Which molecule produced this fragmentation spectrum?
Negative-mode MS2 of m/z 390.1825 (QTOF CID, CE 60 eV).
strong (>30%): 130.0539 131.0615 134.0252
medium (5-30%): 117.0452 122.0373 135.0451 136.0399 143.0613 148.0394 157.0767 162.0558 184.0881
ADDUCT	[M-H]-
FORMULA	C23H25N3O3
SMILES	COc1cc(CN2CCCC2c2nc3ccccc3[nH]2)ccc1OC(=O)C1CC1
NAME	4-{[2-(1H-1,3-benzodiazol-2-yl)pyrrolidin-1-yl]methyl}-2-methoxyphenyl cyclopropanecarboxylate
